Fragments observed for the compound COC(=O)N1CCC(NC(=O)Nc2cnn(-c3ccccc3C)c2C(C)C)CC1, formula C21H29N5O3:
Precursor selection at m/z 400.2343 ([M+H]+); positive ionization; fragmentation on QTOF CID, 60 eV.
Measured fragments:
200.0823	100	C11H10N3O+
118.0654	52
157.0769	48	C10H9N2+
242.1290	42	C14H16N3O+
130.0653	31
169.0764	30
226.0977	27	C13H12N3O+
145.0774	26
199.1232	26	C13H15N2+
183.0923	25	C12H11N2+
184.0968	23
174.1029	22	C10H12N3+
CCS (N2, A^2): 207.3
